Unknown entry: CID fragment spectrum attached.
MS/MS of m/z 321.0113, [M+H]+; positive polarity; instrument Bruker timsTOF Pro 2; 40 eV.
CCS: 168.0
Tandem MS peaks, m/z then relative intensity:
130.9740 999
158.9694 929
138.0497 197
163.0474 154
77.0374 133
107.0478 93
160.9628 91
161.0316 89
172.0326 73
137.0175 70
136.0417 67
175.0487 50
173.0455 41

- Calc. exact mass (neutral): 320.0038
- Annotated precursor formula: C12H9N4O3S2+
- Dominant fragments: 130.9740 C3H3N2S2+; 77.0374 C6H5+
- Empirical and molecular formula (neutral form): C12H8N4O3S2
- Structural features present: thioether, benzene ring
- Inferred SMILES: c1nnc(SCc2nc(-c3ccc4c(c3)OCO4)no2)s1
- Compound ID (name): 3-(1,3-dioxaindan-5-yl)-5-[(1,3,4-thiadiazol-2-ylsulfanyl)methyl]-1,2,4-oxadiazole
